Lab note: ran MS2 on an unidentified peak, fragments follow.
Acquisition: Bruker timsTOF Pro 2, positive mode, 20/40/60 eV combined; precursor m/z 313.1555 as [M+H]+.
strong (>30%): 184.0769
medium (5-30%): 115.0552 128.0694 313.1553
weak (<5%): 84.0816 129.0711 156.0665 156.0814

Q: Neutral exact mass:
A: 312.1474
Q: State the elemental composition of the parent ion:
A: C18H21N2O3+
Q: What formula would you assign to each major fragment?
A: 184.0769 C12H10NO+, 156.0665 C7H10NO3+, 84.0816 C5H10N+
Q: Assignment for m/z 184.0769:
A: C12H10NO+
Q: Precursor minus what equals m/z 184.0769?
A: C6H11NO2
Q: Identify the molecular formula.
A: C18H20N2O3
Q: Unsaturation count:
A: 10
Q: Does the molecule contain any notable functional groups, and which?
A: carboxylic acid, amide, benzene ring, pyrrolidine
Q: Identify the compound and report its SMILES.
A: Cn1c(C(=O)N2CCC(C)(C(=O)O)C2)ccc1-c1ccccc1
Q: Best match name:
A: 3-methyl-1-(1-methyl-5-phenyl-1H-pyrrole-2-carbonyl)pyrrolidine-3-carboxylic acid
